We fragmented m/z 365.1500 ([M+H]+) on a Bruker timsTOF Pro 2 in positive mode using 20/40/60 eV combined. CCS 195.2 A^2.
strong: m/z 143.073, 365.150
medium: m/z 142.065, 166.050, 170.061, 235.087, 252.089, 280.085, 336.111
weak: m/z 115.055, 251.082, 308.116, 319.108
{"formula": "C21H20N2O4", "smiles": "CCOc1cc2c(cc1NC(=O)c1ccc3nccc(C)c3c1)OCCO2", "name": "N-(7-ethoxy-2,3-dihydro-1,4-benzodioxin-6-yl)-4-methylquinoline-6-carboxamide"}
